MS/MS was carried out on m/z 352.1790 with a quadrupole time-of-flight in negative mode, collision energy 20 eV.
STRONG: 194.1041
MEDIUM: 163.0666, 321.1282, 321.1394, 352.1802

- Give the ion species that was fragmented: [M-H]-
- Formula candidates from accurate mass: C13H29Cl2N7 (+0.4 ppm), C15H31NO6S (-2.6 ppm), C19H23N5O2 (+3.1 ppm), C16H24F5N3 (-7.8 ppm), C13H28FN5O3S (-9.7 ppm); 33 CHNOPSFCl formulas within 10 ppm
- Best-fit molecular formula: C19H23N5O2
- Fragment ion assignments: 321.1394 C18H17N4O2-; 321.1282 C17H15N5O2-; 163.0666 C9H9NO2-
- Structure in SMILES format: C1c2nnc(C)n2CC(C(=O)NC)N1C(=O)CCC=Cc1ccccc1
